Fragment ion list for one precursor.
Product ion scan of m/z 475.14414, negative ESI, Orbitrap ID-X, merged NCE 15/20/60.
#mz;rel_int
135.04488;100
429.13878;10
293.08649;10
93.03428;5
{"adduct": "[M+HCOO]-", "formula": "C19H26O11", "smiles": "CC(=O)c1ccc(OC2OC(COC3OCC(O)C(O)C3O)C(O)C(O)C2O)cc1", "name": "Bungeiside C", "main_family": "Asteraceae"}
